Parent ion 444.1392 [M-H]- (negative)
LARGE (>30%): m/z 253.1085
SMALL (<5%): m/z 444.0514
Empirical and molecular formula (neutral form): C20H18F3N7O2. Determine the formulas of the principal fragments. 253.1085 C14H13N4O-. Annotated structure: CNCc1cc(Oc2ccc3c(ccn3C(=O)Nc3cc(C(F)(F)F)n(C)n3)c2)ncn1. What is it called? Acrizanib. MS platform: Orbitrap ID-X. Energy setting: NCE 20.
